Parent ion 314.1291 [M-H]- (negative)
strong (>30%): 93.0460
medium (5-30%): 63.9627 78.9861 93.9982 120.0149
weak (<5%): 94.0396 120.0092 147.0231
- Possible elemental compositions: C12H21N5O3S (-0.4 ppm), C12H27ClNO4P (-0.8 ppm), C10H15F2N9O (-1.2 ppm), C15H17F4N3 (+1.6 ppm), C14H22ClN3O3 (+4.5 ppm); 35 CHNOPSFCl formulas within 10 ppm
- What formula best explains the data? C12H21N5O3S
- Label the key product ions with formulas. 93.9982 CH4NO2S-, 93.0460 C5H5N2-, 78.9861 CH3O2S-, 63.9627 O2S-
- Compound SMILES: CC(NC(=O)N1CCCN(S(C)(=O)=O)CC1)c1cn[nH]c1
- Instrument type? Bruker timsTOF Pro 2
- Collision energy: 60 eV
- CCS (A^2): 165.7
